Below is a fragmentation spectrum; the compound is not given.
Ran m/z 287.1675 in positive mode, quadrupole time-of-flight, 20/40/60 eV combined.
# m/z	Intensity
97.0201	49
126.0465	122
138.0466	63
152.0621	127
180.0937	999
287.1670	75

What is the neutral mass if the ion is [M+H]+? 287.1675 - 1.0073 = 286.1602 Da.
Searched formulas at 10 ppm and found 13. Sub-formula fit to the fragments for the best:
C13H20F2N4O -1.0 ppm, 100%
C16H19FN4 +3.0 ppm, 100%
C15H24ClFN2 -3.4 ppm, 77%
C8H23FN6O2S +5.2 ppm, 73%
C13H23FN4S -8.8 ppm, 100%
Equal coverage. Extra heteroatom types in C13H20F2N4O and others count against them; C16H19FN4 stands (+3.0 ppm, RDBE 9).
Interpretation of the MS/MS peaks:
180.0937 C9H11FN3+, loss of C7H9N
152.0621 C7H7FN3+, loss of C9H13N
138.0466 C6H5FN3+, loss of C10H15N
126.0465 C5H5FN3+, loss of C11H15N
97.0201 C4H2FN2+, loss of C12H18N2
Fragments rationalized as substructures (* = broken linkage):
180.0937 *CC1CCCN1c1cc(F)ncn1
152.0621 *CCCN(*)c1cc(F)ncn1
138.0466 *CCN(*)c1cc(F)ncn1
126.0465 *CN(*)c1cc(F)ncn1
Solution: N-{[1-(6-fluoropyrimidin-4-yl)pyrrolidin-2-yl]methyl}-N-methylaniline (C16H19FN4), SMILES C1CCN(c2cc(F)ncn2)C1CN(C)c1ccccc1.
